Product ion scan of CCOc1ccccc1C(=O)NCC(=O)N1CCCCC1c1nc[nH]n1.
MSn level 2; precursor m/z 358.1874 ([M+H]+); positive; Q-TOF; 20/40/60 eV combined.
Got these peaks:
(70.0410,0.067) C2H4N3+, (84.0817,0.262) C5H10N+, (93.0339,0.052) C6H5O+, (93.0705,0.028) C7H9+, (103.0546,0.044) C8H7+, (121.0289,0.339) C7H5O2+, (121.0654,0.290) C8H9O+, (131.0496,0.093) C9H7O+, (149.0604,0.582) C9H9O2+, (153.1144,1.000) C7H13N4+, (178.0870,0.033) C10H12NO2+, (206.0819,0.274) C11H12NO3+
